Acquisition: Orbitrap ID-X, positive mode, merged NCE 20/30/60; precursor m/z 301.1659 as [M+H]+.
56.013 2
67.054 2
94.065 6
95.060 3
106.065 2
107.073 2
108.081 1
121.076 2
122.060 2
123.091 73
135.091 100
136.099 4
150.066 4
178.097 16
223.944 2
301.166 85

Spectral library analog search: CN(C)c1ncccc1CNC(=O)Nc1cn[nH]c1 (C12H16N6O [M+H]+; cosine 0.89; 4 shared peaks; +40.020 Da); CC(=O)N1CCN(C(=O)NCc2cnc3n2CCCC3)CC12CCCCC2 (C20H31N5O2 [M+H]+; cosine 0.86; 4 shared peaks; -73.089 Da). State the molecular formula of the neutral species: C16H20N4O2. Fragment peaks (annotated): 178.097 C9H12N3O+; 136.099 C8H12N2+; 135.091 C8H11N2+; 123.091 C7H11N2+; 94.065 C6H8N+. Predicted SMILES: C1CCc2onc(C(=O)NCc3c4c(nn3C)CCC4)c2C1.
